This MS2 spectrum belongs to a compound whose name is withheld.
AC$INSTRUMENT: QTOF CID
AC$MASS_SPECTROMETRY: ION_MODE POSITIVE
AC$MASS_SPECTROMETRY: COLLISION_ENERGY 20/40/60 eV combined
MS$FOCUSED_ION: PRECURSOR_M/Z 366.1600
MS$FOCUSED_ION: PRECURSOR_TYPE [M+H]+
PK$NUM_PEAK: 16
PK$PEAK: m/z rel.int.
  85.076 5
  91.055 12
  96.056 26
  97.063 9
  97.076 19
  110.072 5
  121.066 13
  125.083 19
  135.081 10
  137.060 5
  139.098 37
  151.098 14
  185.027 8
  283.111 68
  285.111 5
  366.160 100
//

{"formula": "C16H23N5O3S", "groups": "methoxy, tertiary amine, sulfonamide, benzene ring, piperazine", "smiles": "COc1ccc(S(=O)(=O)N2CCN(Cc3n[nH]c(C)n3)CC2)cc1C"}
